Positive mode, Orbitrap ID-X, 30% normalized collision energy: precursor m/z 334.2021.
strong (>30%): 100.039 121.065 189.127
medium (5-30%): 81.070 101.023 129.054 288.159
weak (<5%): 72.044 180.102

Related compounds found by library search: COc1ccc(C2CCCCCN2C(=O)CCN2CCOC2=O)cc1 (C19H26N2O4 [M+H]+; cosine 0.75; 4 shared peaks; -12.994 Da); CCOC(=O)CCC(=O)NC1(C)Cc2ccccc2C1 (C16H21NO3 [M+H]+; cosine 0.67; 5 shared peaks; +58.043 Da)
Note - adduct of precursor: [M+H]+
Determine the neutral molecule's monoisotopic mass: 333.1940
Which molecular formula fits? C19H27NO4
Best-matching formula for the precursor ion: C19H28NO4+
What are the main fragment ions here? 288.159 C17H22NO3+; 189.127 C13H17O+; 180.102 C10H14NO2+; 129.054 C6H9O3+; 121.065 C8H9O+; 101.023 C4H5O3+; 100.039 C4H6NO2+; 81.070 C6H9+
Any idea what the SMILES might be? c1cc(OC)ccc1C1(CNC(=O)CCC(=O)OCC)CCCC1
